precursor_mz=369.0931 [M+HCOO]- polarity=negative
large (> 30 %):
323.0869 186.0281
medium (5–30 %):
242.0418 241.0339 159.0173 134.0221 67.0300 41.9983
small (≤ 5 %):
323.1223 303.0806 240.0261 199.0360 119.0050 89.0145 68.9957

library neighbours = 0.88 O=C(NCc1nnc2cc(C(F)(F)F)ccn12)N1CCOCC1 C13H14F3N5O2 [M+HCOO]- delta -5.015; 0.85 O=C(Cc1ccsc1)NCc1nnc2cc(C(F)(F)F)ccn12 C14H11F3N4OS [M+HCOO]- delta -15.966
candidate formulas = C13H11F3N6O (+0.8 ppm), C9H16F4N2O6 (+1.4 ppm), C12H21ClF4OS (+3.5 ppm); 37 CHNOPSFCl formulas within 5 ppm
formula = C13H11F3N6O
fragments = 323.0869 C13H10F3N6O-, 241.0339 C9H4F3N4O-, 186.0281 C7H3F3N3-, 67.0300 C3H3N2-, 41.9983 CNO-
diagnostic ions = 41.9983 = cyanate
groups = amide; pyridine; imidazole; trifluoromethyl
smiles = O=C(Cn1ccnc1)NCc1nnc2cc(C(F)(F)F)ccn12
instrument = Orbitrap ID-X, MSn scans merged into one pseudo-MS2
collision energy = merged NCE 15/20/40/60
